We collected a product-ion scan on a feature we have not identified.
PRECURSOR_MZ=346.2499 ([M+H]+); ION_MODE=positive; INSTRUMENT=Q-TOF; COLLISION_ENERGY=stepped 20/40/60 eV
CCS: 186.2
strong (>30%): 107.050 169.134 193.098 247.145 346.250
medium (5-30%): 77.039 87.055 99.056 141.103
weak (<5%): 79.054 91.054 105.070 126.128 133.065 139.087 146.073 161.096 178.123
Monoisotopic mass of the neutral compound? 345.2416
The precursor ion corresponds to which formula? C20H32N3O2+
Key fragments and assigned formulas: 247.145 C14H19N2O2+; 193.098 C10H13N2O2+; 169.134 C9H17N2O+; 107.050 C7H7O+; 99.056 C4H7N2O+
The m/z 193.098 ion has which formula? C10H13N2O2+
What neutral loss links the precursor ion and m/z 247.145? C6H13N
Hallmark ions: 77.039 = phenyl
Empirical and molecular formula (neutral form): C20H31N3O2
Calc. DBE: 7
Substructures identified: phenol, tertiary amine, urea, benzene ring, piperidine
Can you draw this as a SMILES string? CC1CCCCN1CCNC(=O)N(Cc1cccc(O)c1)CC1CC1
